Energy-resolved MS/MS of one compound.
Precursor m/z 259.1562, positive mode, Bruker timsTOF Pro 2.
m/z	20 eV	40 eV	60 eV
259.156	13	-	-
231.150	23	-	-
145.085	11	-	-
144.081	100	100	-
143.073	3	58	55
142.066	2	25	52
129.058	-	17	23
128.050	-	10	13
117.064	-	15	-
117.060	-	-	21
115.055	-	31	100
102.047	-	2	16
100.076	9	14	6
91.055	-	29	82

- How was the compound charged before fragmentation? [M+H]+
- Elemental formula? C14H18N4O
- Which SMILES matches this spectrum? Cc1ccc(-n2cc(CN3CCOCC3)nn2)cc1
- So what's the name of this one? 4-{[1-(4-methylphenyl)-1H-1,2,3-triazol-4-yl]methyl}morpholine
